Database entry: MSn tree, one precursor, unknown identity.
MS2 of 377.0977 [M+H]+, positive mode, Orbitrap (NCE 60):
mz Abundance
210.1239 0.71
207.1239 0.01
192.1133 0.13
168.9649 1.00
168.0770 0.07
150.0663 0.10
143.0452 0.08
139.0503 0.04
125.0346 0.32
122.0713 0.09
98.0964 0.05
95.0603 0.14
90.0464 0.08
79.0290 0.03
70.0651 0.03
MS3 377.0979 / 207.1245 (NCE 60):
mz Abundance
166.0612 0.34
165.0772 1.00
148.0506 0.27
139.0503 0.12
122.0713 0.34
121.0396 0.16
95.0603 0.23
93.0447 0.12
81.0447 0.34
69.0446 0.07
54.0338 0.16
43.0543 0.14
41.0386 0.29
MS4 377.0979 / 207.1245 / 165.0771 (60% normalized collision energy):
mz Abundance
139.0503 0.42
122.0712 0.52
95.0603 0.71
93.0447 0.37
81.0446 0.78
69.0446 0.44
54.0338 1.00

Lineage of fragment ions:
C17H22BrN4O+, minus C7H7Br gives C10H15N4O+, minus C3H6 gives C7H9N4O+
1. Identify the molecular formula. C17H21BrN4O
2. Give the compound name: N-[(4-BROMOPHENYL)METHYL]-7-PROPYL-5H,6H,7H,8H-IMIDAZO[1,2-A]PYRAZINE-2-CARBOXAMIDE
3. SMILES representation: CCCN1CCn2cc(C(=O)NCc3ccc(Br)cc3)nc2C1
